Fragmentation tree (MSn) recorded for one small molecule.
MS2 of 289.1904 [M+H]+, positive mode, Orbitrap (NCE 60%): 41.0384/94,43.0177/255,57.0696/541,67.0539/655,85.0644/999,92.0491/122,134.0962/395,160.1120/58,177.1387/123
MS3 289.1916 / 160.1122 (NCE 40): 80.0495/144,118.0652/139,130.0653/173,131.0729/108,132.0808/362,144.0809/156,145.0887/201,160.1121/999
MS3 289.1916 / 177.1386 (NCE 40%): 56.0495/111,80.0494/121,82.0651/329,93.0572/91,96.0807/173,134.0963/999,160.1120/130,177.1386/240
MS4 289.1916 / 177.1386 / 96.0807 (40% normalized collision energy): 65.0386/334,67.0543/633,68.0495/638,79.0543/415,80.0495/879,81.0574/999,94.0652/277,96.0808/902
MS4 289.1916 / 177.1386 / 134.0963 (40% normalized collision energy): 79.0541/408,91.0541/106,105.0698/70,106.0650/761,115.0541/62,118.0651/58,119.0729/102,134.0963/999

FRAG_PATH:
C17H25N2O2+, minus C6H11NO2 gives C11H14N+
C17H25N2O2+, minus C6H8O2 gives C11H17N2+, minus C5H7N gives C6H10N+
C17H25N2O2+, minus C6H8O2 gives C11H17N2+, minus C2H5N gives C9H12N+
What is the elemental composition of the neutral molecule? C17H24N2O2. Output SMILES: O=C(C1CCCCO1)N1CCC(Cc2cccnc2)CC1.
